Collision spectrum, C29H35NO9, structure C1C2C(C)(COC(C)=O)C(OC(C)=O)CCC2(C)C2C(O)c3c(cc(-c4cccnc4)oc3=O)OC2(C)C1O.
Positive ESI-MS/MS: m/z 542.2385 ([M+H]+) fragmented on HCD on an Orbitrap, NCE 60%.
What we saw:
strong (>30%): 148.0391
medium (5-30%): 106.0285 202.0500 [C11H8NO3+] 122.0598 78.0335 [C5H4N+] 160.0393 [C9H6NO2+]
weak (<5%): 265.1227 120.0442 119.0853 [C9H11+] 104.0491 283.1333 80.0491 [C5H6N+]
